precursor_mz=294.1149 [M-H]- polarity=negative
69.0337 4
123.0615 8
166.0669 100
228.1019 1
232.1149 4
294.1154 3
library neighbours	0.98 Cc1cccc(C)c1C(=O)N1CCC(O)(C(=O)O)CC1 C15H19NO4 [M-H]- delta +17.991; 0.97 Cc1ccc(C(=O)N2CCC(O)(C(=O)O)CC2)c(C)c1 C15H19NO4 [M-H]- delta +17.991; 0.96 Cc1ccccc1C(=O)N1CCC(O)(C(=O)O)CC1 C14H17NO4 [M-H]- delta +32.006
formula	C15H18FNO4
fragments	232.1149 C14H15FNO-; 166.0669 C9H9FNO-; 123.0615 C8H8F-; 69.0337 C4H5O-
smiles	Cc1cc(C(=O)N2CCC(O)(C(=O)O)CC2)cc(C)c1F
instrument	Bruker timsTOF Pro 2
collision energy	40 eV
ccs	176.5
